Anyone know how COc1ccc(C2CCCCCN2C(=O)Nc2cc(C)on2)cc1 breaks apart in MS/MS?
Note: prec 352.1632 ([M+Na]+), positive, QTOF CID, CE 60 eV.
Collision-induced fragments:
77.0412, 0.30
121.0661, 1.00 C8H9O+
121.0757, 0.17 C7H9N2+
127.0560, 0.02 C10H7+
Ion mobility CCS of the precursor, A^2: 191.6
